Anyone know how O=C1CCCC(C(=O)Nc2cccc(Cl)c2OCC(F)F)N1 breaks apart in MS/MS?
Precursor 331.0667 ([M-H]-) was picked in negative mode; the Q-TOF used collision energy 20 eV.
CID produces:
124.040 2 C6H6NO2-
142.006 2 C6H5ClNO-
151.991 5 C7H3ClNO-
166.007 42 C8H5ClNO-
167.987 27
186.013 7 C8H6ClFNO-
249.044 7 C12H10ClN2O2-
266.047 3 C12H11ClN2O3-
291.054 9 C14H12ClN2O3-
311.061 44 C14H13ClFN2O3-
331.067 100 C14H14ClF2N2O3-
